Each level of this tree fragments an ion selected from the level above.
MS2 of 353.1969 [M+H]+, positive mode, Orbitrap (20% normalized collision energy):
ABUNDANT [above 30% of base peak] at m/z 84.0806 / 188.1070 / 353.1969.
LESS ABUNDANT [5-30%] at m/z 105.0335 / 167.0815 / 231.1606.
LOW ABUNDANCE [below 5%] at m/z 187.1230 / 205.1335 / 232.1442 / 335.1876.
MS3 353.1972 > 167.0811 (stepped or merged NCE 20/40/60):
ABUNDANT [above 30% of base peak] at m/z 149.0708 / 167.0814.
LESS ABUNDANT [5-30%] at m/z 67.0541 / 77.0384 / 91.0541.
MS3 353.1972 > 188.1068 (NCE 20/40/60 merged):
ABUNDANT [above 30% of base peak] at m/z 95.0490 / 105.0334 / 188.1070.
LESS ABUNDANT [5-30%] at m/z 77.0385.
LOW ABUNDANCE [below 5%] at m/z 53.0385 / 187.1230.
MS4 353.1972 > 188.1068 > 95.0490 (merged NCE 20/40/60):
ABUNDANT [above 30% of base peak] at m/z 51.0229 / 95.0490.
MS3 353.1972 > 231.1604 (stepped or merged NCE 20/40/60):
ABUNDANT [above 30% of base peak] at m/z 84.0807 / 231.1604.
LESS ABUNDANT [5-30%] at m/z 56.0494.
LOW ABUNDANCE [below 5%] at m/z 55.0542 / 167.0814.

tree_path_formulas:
C20H25N4O2+ -(C8H11N3O)-> C12H14NO+ -(C6H7N)-> C6H7O+
C20H25N4O2+ -(C7H6O2)-> C13H19N4+
FORMULA	C20H24N4O2
SMILES	O=C(NC1CCCN(C(=O)c2ccccc2)C1)c1n[nH]c2c1CCCC2
